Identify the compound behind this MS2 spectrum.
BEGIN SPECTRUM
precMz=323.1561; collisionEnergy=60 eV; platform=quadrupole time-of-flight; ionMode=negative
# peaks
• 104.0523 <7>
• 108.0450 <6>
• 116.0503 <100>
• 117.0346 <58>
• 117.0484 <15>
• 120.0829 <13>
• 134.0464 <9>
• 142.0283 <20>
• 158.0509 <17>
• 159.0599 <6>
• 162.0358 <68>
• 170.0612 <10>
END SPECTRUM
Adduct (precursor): [M-H]-. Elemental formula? C17H22F2N2O2. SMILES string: O=C(NC(c1ccccc1)C(F)F)N1CCC(O)CC12CCC2.
